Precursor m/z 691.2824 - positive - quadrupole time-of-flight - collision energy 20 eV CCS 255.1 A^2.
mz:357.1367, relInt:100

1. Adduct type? [2M+Na]+
2. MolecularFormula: C16H22N4O2S
